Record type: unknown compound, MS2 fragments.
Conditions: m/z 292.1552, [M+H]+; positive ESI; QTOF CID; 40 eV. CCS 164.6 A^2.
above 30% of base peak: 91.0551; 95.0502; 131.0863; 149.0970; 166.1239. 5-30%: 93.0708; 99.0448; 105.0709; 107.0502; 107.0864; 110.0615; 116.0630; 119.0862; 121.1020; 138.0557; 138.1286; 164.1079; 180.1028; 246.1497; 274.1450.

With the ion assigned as [M+H]+, the free molecule has mass 292.1552 - 1.0073 = 291.1479.
Note: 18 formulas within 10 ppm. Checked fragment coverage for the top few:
C16H21NO4 +3.0 ppm, 100%
C10H22N5O3P +6.5 ppm, 91%
C9H18FN7O3 +8.3 ppm, 100%
Tied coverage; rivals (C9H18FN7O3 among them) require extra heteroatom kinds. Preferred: C16H21NO4, +3.0 ppm, RDBE 7.
Breaking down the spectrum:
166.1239 C10H16NO+, loss of C6H6O3
149.0970 C10H13O+, loss of C6H9NO3
131.0863 C10H11+, loss of C6H11NO4
95.0502 C6H7O+, loss of C10H15NO3
91.0551 C7H7+, loss of C9H15NO4
Fragment-to-structure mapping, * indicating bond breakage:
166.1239 *N1Cc2ccoc2CC(C)(C)C1
149.0970 *Cc1ccoc1CC(C)(C)C*
95.0502 *Cc1ccoc1C*
Everything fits CC1(C)Cc2occc2CN(C(=O)C2CC(C(=O)O)C2)C1, a C16H21NO4 molecule.
